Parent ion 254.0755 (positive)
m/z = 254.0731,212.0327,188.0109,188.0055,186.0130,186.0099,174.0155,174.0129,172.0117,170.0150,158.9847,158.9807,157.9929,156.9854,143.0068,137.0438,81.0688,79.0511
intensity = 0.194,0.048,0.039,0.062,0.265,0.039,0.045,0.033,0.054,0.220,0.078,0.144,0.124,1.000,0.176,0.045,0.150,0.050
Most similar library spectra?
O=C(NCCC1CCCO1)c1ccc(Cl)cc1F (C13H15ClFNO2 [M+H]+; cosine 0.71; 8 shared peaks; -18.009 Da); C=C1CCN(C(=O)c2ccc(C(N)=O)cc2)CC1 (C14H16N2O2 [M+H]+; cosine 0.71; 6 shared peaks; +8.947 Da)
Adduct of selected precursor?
[M+H-H2O]+
Candidate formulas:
C14H13N3OS (+3.2 ppm), C13H15ClFNO2 (+4.6 ppm), C8H16Cl2FN5 (+7.8 ppm), C9H13F4N3S (+8.0 ppm), C16H14ClNO (+8.8 ppm); 27 CHNOPSFCl formulas within 10 ppm
Determine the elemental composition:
C13H15ClFNO2
Structure, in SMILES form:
O=C(NCCC1CCCO1)c1cc(Cl)ccc1F
Name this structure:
5-chloro-2-fluoro-N-[2-(oxolan-2-yl)ethyl]benzamide
MS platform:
Bruker timsTOF Pro 2
Which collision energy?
20 eV
CCS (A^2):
151.6
